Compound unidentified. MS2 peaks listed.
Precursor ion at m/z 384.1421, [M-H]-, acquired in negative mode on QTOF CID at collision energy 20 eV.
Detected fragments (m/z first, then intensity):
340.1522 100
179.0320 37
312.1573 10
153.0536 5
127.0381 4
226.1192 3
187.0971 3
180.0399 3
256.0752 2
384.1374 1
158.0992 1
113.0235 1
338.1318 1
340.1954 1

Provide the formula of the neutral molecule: C22H21F2NO3. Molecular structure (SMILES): C1(c2ccc(F)c(F)c2)CC1C(=O)N1CCC(C(=O)O)(c2ccccc2)CC1.
